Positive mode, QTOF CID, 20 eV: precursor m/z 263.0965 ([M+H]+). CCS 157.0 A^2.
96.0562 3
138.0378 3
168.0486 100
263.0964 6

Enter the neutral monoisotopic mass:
262.0888
Possible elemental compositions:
C13H20Cl2O (+0.4 ppm), C6H13F3N4O4 (+1.3 ppm), C12H14N4OS (+1.5 ppm), C9H15FN4O2S (-2.9 ppm); 24 CHNOPSFCl formulas within 10 ppm
Which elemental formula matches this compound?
C12H14N4OS
Identify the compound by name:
N-(2-{4H,6H,7H-pyrano[4,3-d][1,3]thiazol-2-yl}ethyl)pyrazin-2-amine
Assigned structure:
c1cnc(NCCc2nc3c(s2)COCC3)cn1
